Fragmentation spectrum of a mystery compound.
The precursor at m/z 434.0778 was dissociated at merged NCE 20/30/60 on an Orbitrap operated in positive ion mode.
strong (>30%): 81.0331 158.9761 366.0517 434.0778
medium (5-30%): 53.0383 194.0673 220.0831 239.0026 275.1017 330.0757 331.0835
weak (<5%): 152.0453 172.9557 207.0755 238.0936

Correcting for [M+H]+, the parent compound comes out at 434.0778 - 1.0073 = 433.0705 Da.
144 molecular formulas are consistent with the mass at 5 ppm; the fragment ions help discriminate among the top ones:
C10H12F5N9O3S +0.3 ppm, 100%
C13H22F2N3O5PS2 -0.3 ppm, 100%
C18H17ClN5O4P -0.3 ppm, 100%
C19H17Cl2N5O3 -0.7 ppm, 100%
Result: C19H17Cl2N5O3 (-0.7 ppm, RDBE 13). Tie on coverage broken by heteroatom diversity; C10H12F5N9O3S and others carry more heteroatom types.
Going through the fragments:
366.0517 C15H14Cl2N5O2+, loss of C4H4O
330.0757 C15H13ClN5O2+, loss of C4H5ClO
275.1017 C12H13N5O3+, loss of C7H5Cl2
220.0831 C9H10N5O2+, loss of C10H8Cl2O
194.0673 C7H8N5O2+, loss of C12H10Cl2O
158.9761 C7H5Cl2+, loss of C12H13N5O3
81.0331 C5H5O+, loss of C14H13Cl2N5O2
53.0383 C4H5+, loss of C15H13Cl2N5O3
Which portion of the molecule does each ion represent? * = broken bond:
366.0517 *CNc1nc2c(c(=O)n(C)c(=O)n2C)n1Cc1ccc(Cl)cc1Cl
275.1017 *n1c(NCc2ccco2)nc2c1c(=O)n(C)c(=O)n2C
220.0831 *CNc1nc2c(c(=O)n(C)c(=O)n2C)n1C*
194.0673 *Nc1nc2c(c(=O)n(C)c(=O)n2C)n1*
Candidate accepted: Cn1c(=O)c2c(nc(NCc3ccco3)n2Cc2ccc(Cl)cc2Cl)n(C)c1=O, C19H17Cl2N5O3.
